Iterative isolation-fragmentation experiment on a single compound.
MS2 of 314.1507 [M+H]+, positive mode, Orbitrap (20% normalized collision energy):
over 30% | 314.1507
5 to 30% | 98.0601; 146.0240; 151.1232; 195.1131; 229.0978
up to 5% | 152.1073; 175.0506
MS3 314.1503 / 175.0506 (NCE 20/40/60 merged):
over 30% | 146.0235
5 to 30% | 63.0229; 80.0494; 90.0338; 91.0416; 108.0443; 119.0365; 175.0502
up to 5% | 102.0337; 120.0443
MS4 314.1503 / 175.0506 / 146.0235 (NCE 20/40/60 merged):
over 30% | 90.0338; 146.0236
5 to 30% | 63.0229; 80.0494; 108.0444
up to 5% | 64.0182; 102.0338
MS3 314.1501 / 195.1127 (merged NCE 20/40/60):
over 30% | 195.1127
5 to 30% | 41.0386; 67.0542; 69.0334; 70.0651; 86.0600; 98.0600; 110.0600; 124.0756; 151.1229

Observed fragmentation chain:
C17H20N3O3+, minus C8H13NO gives C9H7N2O2+, minus CH3N gives C8H4NO2+
C17H20N3O3+, minus C7H5NO gives C10H15N2O2+
1. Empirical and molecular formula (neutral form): C17H19N3O3
2. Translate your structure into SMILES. O=C(c1cc2ncccc2o1)N1CCCC(N2CCCC2=O)C1
